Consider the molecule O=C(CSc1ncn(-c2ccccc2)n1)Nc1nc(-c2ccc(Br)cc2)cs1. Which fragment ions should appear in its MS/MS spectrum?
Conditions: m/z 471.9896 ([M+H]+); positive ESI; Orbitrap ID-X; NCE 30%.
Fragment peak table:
178.0435/5,
190.0435/38,
208.0541/23,
218.0385/100,
254.9588/17
